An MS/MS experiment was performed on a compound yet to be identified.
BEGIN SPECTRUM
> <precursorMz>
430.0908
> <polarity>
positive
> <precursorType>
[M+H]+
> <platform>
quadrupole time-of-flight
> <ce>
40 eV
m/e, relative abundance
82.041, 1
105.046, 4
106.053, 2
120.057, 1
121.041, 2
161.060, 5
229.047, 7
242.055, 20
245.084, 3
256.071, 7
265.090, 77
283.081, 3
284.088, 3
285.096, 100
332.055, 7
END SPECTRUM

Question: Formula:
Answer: C15H14F3N7O3S
Question: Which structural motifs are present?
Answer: sulfonamide, pyridine, pyrrolidine, trifluoromethyl
Question: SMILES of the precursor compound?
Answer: Cn1nncc1S(=O)(=O)N1CCC(c2nc(-c3ccncc3)no2)(C(F)(F)F)C1
